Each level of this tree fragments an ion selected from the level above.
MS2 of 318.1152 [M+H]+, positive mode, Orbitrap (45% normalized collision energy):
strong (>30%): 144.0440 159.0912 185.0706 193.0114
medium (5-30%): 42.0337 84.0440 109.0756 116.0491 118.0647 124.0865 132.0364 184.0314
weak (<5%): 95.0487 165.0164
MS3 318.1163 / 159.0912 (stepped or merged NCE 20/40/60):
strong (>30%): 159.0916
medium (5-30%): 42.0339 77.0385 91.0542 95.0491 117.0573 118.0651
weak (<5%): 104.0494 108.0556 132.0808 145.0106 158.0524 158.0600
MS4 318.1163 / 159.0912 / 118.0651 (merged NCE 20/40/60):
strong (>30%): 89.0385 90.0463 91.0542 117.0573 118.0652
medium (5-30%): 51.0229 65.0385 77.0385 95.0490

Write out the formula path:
C15H14F2N5O+, minus C5H3F2N3O gives C10H11N2+, minus C2H3N gives C8H8N+
Which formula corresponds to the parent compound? C15H13F2N5O
Suggested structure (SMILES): Cc1nn(-c2ccccc2)cc1C(=O)Nc1cnn(C(F)F)c1
